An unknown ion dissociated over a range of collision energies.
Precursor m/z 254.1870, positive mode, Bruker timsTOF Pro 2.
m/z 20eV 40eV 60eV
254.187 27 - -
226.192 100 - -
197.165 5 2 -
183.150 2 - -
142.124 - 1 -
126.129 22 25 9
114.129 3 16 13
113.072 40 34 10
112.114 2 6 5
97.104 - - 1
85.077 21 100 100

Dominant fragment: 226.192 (C12H24N3O+) at low energy, 85.077 (C4H9N2+) at high energy.
What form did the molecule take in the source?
[M+H]+
Determine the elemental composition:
C13H23N3O2
Resolved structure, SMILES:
CCC1CCN(C(=O)CN2CCNC(=O)C2)CC1
Identify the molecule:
4-[2-(4-ethylpiperidin-1-yl)-2-oxoethyl]piperazin-2-one
